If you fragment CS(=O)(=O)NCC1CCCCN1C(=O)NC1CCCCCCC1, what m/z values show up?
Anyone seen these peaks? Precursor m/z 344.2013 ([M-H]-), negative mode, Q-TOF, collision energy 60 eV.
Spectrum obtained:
strong (>30%): 64.971 78.986 91.981 191.086
medium (5-30%): 63.963 93.997 189.070
CCS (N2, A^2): 185.7
